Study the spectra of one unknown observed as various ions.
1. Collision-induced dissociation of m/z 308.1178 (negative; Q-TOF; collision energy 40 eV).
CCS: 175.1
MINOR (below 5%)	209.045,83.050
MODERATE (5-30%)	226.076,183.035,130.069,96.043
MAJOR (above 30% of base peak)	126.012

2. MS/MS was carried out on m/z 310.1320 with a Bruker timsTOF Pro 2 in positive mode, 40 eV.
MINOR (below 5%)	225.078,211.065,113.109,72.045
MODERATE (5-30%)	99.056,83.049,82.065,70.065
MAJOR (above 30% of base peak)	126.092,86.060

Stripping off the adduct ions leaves 309.1251 from 308.1178 as [M-H]-, 309.1247 from 310.1320 as [M+H]+.
1. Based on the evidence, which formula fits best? C15H20ClN3O2
2. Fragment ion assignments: from the [M+H]+ precursor, 126.092 C7H12NO+, 99.056 C4H7N2O+, 86.060 C4H8NO+, 83.049 C5H7O+, 82.065 C5H8N+
3. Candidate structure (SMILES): CC1(C)CC(=O)NCCN1CC(=O)Nc1ccc(Cl)cc1
4. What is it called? N-(4-chlorophenyl)-2-(7,7-dimethyl-5-oxo-1,4-diazepan-1-yl)acetamide
